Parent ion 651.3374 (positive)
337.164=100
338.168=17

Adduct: [2M+Na]+
Formula: C17H22N4O2
Fragments: 337.164 C17H22N4NaO2+
Instrument: Bruker timsTOF Pro 2
Collision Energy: 20/40/60 eV combined
Ccs: 249.4
